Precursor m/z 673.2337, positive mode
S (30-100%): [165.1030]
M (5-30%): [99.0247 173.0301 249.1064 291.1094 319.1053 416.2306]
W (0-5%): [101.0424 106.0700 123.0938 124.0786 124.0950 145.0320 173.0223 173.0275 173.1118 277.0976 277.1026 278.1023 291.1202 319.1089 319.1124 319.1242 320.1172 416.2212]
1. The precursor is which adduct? [2M+H]+
2. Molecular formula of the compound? C16H20N2O4S
3. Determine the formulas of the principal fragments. 249.1064 C13H17N2OS+, 173.0275 C7H9O3S+, 165.1030 C9H13N2O+, 145.0320 C6H9O2S+
4. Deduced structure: CC(=O)Nc1cc(NC(=O)CC2(C(=O)O)CCSC2)ccc1C
5. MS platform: Bruker timsTOF Pro 2
6. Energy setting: 60 eV
7. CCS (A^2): 258.6
